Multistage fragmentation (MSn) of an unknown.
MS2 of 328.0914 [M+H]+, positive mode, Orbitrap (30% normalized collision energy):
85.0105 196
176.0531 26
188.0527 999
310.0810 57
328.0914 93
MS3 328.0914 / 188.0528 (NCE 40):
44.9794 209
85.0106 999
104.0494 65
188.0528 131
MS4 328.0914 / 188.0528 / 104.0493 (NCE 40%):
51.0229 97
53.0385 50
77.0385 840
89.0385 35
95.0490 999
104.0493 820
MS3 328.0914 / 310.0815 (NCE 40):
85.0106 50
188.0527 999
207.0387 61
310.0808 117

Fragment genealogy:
C17H15FN3OS+, minus C6H5FN2O gives C11H10NS+
C17H15FN3OS+, minus H2O gives C17H13FN3S+
What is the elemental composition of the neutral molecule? C17H14FN3OS
Structural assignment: O=C(NCCc1csc(-c2ccccc2)n1)c1ccc(F)cn1
